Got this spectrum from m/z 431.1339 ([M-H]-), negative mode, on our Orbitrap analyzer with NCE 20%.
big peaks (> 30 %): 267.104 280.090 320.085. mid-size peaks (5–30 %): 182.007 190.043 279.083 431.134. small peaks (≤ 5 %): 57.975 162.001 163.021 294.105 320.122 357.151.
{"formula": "C24H21FN4OS", "groups": "amide; thioether; benzene ring; aryl fluoride", "smiles": "O=C(CSc1nnc(Cc2ccccc2)n1Cc1ccccc1)Nc1ccc(F)cc1"}
